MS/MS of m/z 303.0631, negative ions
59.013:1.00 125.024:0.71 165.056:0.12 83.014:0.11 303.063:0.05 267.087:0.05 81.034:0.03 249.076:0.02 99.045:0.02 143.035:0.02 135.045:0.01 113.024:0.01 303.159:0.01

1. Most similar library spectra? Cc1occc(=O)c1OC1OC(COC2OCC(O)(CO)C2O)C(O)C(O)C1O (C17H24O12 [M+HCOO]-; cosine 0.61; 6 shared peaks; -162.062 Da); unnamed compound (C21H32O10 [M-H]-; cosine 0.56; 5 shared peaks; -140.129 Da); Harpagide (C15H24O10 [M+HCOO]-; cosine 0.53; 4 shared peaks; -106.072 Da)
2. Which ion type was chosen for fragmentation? [M+Cl]-
3. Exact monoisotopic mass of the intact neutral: 268.0947
4. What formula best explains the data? C13H16O6
5. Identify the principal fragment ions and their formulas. 165.056 C9H9O3-; 125.024 C6H5O3-; 59.013 C2H3O2-
6. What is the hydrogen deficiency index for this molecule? 6
7. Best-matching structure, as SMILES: O=C1CC(O)C(C(O)C(O)C(O)c2ccccc2)O1
8. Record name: (4R,5S)-4-hydroxy-5-[(1S,2R,3R)-1,2,3-trihydroxy-3-phenylpropyl]oxolan-2-one
9. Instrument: Orbitrap ID-X
10. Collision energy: 20% (normalized)
